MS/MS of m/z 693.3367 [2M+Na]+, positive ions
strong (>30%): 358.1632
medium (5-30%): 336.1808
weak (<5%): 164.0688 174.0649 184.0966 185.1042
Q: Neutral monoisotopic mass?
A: 335.1733
Q: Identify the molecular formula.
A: C18H25NO5
Q: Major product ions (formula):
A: 358.1632 C18H25NNaO5+
Q: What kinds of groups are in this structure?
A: amide; benzene ring; morpholine
Q: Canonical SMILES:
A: CCCOc1ccc(OCC(=O)N2CCOCC23CCOC3)cc1
Q: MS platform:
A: Bruker timsTOF Pro 2
Q: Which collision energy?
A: 60 eV
Q: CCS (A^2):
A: 257.3
